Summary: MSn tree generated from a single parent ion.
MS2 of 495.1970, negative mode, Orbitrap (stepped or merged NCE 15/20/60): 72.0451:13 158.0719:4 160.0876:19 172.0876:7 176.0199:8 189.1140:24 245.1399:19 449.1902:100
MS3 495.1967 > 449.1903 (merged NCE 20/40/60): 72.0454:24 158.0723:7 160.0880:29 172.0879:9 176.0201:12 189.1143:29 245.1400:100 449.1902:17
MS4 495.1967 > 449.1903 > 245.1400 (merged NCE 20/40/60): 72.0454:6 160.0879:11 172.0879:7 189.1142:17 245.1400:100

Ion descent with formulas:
C22H26F3N6O4- -(CH2O2)-> C21H24F3N6O2- -(C8H7F3N2O)-> C13H17N4O-
1. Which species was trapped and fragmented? [M+HCOO]-
2. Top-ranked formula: C21H25F3N6O2
3. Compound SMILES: CCC(=O)N1CCC(Nc2ncnc3c2CN(c2cnc(OC)c(C(F)(F)F)c2)CC3)C1
4. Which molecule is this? Leniolisib
